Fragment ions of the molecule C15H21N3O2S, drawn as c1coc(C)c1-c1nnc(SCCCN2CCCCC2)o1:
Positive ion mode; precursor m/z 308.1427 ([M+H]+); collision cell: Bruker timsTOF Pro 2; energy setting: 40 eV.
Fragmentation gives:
73.0115 10 C3H5S+
87.9859 14
88.0222 11 C3H6NS+
98.0970 100 C6H12N+
116.0168 72
126.1282 48 C8H16N+
158.1003 57 C8H16NS+
201.1061 35
